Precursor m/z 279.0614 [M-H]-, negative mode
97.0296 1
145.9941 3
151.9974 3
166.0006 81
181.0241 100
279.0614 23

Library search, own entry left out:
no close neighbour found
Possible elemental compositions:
C8H16F3O5P (-0.2 ppm), C13H13FN2O2S (+1.8 ppm), C12H18ClFO2S (-4.7 ppm); 43 CHNOPSFCl formulas within 10 ppm
Which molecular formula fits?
C13H13FN2O2S
Precursor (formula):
C13H12FN2O2S-
Fragment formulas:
181.0241 C8H6FN2S-, 166.0006 C7H3FN2S-, 145.9941 C7H2N2S-
Putative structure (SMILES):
CN(c1nc2cccc(F)c2s1)C1CC(C(=O)O)C1
Chemical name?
(1s,3s)-3-[(7-fluoro-1,3-benzothiazol-2-yl)(methyl)amino]cyclobutane-1-carboxylic acid
Which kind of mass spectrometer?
Bruker timsTOF Pro 2
Energy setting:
20/40/60 eV combined
CCS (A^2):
170.6
